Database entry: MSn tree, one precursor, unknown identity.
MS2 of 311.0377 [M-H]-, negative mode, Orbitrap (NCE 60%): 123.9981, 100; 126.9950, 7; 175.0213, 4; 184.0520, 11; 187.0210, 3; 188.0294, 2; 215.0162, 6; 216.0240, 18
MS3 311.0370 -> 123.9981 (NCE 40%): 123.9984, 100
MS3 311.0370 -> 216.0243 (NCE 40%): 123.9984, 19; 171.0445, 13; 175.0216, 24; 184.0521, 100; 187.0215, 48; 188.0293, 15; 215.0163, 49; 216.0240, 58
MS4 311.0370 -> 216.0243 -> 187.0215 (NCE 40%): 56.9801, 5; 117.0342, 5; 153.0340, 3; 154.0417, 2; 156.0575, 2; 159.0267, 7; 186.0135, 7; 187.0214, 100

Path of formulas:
C17H11O4S- -(C11H7O3)-> C6H4OS-
C17H11O4S- -(C5H3O2)-> C12H8O2S- -(CHO)-> C11H7OS-
FORMULA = C17H12O4S
SMILES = O=C(Oc1ccc(Sc2ccc(O)cc2)cc1)c1ccco1
